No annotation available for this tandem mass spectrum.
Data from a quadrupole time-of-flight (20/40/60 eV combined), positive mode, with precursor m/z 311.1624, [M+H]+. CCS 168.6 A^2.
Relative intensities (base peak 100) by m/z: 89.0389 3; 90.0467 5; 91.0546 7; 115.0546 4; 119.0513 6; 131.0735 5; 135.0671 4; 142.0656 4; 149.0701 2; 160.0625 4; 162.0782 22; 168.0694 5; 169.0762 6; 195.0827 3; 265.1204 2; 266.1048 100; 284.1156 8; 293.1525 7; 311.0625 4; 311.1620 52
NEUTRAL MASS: 310.1542
PRECURSOR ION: C16H19N6O+
DIAGNOSTIC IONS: 91.0546 = benzyl/tropylium
FORMULA: C16H18N6O
RDBE: 11
GROUPS: amide; aniline nitrogen; benzene ring
SMILES: CCNC(=O)c1cccc(CNc2ccc3nc(C)nn3n2)c1
